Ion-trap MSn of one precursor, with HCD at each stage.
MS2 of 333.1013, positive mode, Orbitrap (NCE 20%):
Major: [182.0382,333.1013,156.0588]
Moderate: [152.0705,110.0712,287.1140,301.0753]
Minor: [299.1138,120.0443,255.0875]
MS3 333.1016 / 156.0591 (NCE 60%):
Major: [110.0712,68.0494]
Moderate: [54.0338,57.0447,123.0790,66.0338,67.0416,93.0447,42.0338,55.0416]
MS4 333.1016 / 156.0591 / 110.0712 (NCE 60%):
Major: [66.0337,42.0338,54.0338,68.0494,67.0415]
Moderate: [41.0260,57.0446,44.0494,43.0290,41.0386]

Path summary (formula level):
C15H17N4O3S+, minus C9H7NO3 gives C6H10N3S+, minus CH2S gives C5H8N3+
1. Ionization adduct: [M+H]+
2. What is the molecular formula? C15H16N4O3S
3. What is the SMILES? C1SCc2c1nn(C)c2NC(=O)Nc1ccc(C(=O)OC)cc1
4. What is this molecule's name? methyl 4-{[(2-methyl-2,6-dihydro-4H-thieno[3,4-c]pyrazol-3-yl)carbamoyl]amino}benzoate
